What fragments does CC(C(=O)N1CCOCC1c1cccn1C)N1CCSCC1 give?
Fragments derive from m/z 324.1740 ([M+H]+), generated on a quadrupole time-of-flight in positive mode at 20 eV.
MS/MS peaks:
72.0442;2 <C3H6NO+>
124.0762;43 <C7H10NO+>
130.0692;100 <C6H12NS+>
201.1065;68 <C9H17N2OS+>
203.1035;5
324.1740;10 <C16H26N3O2S+>
Collision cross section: 172.7
